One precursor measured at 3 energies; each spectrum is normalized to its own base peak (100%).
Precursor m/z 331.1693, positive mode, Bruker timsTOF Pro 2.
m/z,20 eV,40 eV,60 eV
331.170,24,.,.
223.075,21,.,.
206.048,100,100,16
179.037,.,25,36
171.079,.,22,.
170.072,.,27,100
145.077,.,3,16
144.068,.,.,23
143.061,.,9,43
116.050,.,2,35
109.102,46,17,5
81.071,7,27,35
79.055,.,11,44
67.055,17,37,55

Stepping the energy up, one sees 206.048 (C10H9ClN3+) lose its lead to 170.072 (C10H8N3+).
Q: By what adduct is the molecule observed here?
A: [M+H]+
Q: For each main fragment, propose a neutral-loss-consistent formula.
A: 223.075 C10H12ClN4+; 206.048 C10H9ClN3+; 171.079 C10H9N3+; 170.072 C10H8N3+; 145.077 C9H9N2+; 143.061 C9H7N2+; 109.102 C8H13+; 81.071 C6H9+
Q: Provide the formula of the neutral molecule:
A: C18H23ClN4
Q: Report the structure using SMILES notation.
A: Cc1ccc(CNC(C)C2CC2C2CC2)c(-n2cc(Cl)cn2)n1
